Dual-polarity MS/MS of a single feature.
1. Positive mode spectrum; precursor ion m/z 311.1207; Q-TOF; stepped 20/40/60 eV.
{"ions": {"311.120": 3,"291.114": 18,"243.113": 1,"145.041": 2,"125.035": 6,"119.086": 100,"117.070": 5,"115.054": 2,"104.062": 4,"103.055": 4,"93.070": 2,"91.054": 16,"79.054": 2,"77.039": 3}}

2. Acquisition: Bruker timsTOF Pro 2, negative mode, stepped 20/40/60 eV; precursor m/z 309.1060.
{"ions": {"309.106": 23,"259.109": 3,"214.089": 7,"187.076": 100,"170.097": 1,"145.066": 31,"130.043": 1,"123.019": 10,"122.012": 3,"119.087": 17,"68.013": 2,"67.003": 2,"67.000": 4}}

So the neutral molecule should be 310.1134 from 311.1207 as [M+H]+; 310.1133 from 309.1060 as [M-H]-.
FORMULA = C15H16F2N2O3
FRAGMENTS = from the [M-H]- precursor, 145.066 C10H9O-; 123.019 C5H3N2O2-; 122.012 C5H2N2O2-; 119.087 C9H11-; 67.000 CHF2O-
SMILES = o1nc(OC(F)F)c(NC(=O)Cc2cc(C)ccc2C)c1C
NAME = N-[3-(difluoromethoxy)-5-methyl-1,2-oxazol-4-yl]-2-(2,5-dimethylphenyl)acetamide
